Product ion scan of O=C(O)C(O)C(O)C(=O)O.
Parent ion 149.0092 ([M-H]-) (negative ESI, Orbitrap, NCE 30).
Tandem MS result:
> 30 % at m/z 59.013 [C2H3O2-] 72.993 [C2HO3-] 87.008 [C3H3O3-].
5–30 % at m/z 41.003 [C2HO-] 43.018 [C2H3O-] 44.998 [CHO2-] 75.008 [C2H3O3-] 103.003 [C3H3O4-] 105.019 [C3H5O4-] 149.008 [C4H5O6-].
